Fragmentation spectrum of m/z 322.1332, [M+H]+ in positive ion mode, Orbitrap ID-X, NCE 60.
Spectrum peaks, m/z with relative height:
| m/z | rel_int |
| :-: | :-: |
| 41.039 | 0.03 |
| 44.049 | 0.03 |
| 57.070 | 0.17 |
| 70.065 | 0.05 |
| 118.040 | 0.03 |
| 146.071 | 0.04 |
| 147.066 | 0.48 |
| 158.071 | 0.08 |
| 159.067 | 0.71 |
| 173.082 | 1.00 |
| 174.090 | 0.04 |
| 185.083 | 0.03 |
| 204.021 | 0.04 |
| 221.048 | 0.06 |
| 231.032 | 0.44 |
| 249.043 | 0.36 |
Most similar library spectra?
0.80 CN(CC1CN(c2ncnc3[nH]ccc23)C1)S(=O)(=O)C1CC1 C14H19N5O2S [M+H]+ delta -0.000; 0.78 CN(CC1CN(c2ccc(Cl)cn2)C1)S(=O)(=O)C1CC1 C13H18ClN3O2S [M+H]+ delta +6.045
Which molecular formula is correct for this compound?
C14H19N5O2S
Which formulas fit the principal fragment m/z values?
174.090 C9H10N4+, 173.082 C9H9N4+, 159.067 C8H7N4+, 158.071 C9H8N3+, 147.066 C7H7N4+, 146.071 C8H8N3+, 70.065 C4H8N+, 57.070 C4H9+
Proposed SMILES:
CN(CC1CN(c2ccc3nccn3n2)C1)S(=O)(=O)C1CC1
